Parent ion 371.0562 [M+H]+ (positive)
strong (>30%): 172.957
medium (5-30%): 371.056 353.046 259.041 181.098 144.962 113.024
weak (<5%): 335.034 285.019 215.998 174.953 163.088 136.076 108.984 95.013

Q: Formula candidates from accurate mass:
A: C16H16Cl2N2O4 (+0.6 ppm), C12H11FN6O5S (-1.7 ppm), C18H12FN2O4P (-8.0 ppm), C14H17F3O4S2 (-8.4 ppm); 183 CHNOPSFCl formulas within 10 ppm
Q: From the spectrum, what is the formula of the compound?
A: C16H16Cl2N2O4
Q: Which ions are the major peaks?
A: 353.046 C16H15Cl2N2O3+; 259.041 C11H13Cl2N2O+; 181.098 C9H13N2O2+; 172.957 C7H3Cl2O+; 144.962 C6H3Cl2+; 113.024 C5H5O3+; 108.984 C6H2Cl+; 95.013 C5H3O2+
Q: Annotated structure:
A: O=C(c1cccc(Cl)c1Cl)N1CCN(C(=O)C2(C(=O)O)CC2)CC1
Q: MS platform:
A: Bruker timsTOF Pro 2
Q: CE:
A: 20/40/60 eV combined
Q: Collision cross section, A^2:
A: 181.0
